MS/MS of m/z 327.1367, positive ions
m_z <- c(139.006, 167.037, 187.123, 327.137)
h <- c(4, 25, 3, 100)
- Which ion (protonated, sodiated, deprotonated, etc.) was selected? [M+H]+
- Mass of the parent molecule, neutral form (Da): 326.1298
- Which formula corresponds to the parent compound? C18H19ClN4
- Key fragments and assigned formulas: 167.037 C8H8ClN2+; 139.006 C6H4ClN2+
- Assigned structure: CC(C)c1nc2ccccc2n1C1CN(c2ccncc2Cl)C1
- Title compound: 1-[1-(3-chloropyridin-4-yl)azetidin-3-yl]-2-(propan-2-yl)-1H-1,3-benzodiazole
- Instrument: Orbitrap ID-X
- CE: NCE 20%
